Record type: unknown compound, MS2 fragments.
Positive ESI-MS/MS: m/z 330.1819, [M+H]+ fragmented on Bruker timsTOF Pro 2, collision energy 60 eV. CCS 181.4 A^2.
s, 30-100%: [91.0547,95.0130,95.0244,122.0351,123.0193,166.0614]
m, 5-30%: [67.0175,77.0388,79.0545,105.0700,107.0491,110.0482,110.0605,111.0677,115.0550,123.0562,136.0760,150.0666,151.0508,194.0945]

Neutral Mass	329.1739
Formula	C18H23N3O3
Rdbe	9
Smiles	C(C)N(CCOc1ccccc1C)C(=O)c1ccc(=O)n(CC)n1
